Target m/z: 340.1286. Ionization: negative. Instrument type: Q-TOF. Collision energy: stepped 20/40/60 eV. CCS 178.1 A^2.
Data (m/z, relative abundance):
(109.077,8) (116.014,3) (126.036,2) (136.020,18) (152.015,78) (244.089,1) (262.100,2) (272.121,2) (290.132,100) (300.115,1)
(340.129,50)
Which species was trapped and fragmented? [M-H]-
Monoisotopic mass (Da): 341.1351
Best-matching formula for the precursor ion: C16H17F3N3O2-
m/z 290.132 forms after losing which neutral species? CF2
Anyone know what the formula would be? C16H18F3N3O2
Number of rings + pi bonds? 8
List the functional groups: amide, benzene ring, pyrazole, aryl fluoride
Inferred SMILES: CCn1nc(C(C)C)cc1C(=O)Nc1ccc(F)cc1OC(F)F
